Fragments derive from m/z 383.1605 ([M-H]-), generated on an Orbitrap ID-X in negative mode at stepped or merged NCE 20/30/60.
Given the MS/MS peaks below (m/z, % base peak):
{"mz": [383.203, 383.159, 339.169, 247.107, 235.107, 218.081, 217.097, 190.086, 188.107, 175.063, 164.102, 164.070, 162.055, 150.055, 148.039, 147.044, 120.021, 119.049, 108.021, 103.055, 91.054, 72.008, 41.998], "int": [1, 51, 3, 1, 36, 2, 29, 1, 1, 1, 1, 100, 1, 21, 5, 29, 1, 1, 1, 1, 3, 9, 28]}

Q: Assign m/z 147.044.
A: C9H7O2-
Q: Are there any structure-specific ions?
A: 41.998 = cyanate
Q: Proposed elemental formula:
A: C21H24N2O5
Q: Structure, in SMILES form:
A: COc1ccc(C(=O)NCCCC(=O)NC(Cc2ccccc2)C(=O)O)cc1
